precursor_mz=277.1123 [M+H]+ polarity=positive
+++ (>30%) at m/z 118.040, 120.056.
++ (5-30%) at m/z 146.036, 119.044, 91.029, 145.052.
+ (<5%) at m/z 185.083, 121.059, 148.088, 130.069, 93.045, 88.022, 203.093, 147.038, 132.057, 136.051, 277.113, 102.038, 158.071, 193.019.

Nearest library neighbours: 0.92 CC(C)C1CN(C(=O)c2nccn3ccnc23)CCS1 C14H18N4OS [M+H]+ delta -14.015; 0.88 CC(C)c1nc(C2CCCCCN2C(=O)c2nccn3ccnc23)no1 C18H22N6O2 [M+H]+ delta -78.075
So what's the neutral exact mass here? 276.1045
Formula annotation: C13H16N4OS
Annotate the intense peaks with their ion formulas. 146.036 C7H4N3O+, 120.056 C6H6N3+, 118.040 C6H4N3+
functional_groups: amide; thioether; imidazole
Predicted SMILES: CC1CN(C(=O)c2nccn3ccnc23)CC(C)S1
Instrument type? Bruker timsTOF Pro 2
Collision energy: 40 eV
Collision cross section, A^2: 161.5
